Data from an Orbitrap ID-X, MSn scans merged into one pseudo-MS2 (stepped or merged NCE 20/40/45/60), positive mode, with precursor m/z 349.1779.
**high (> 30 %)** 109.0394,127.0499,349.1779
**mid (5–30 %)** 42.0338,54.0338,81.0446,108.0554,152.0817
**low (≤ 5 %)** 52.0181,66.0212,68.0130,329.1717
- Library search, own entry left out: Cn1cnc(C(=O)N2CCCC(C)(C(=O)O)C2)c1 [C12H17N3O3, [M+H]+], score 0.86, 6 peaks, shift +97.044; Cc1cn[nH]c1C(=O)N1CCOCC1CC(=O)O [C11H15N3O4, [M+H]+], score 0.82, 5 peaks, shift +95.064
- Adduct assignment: [M+H]+
- Molecular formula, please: C16H21FN6O2
- Annotated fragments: 152.0817 C7H10N3O+, 109.0394 C5H5N2O+, 108.0554 C5H6N3+, 81.0446 C4H5N2+, 68.0130 C3H2NO+, 54.0338 C3H4N+, 52.0181 C3H2N+, 42.0338 C2H4N+
- Connectivity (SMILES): CC(C)c1nc(N2CCN(C(=O)c3cn(C)cn3)CC2)[nH]c(=O)c1F
